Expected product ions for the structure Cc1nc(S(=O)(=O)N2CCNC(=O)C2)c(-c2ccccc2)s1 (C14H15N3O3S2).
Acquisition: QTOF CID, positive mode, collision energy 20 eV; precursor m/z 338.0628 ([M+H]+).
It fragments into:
m/z 100.0638 | height 18 / m/z 179.9940 | height 21 / m/z 180.9781 | height 38 / m/z 194.0100 | height 47 / m/z 222.0046 | height 100 / m/z 240.0154 | height 30 / m/z 310.0684 | height 14 / m/z 338.0637 | height 20
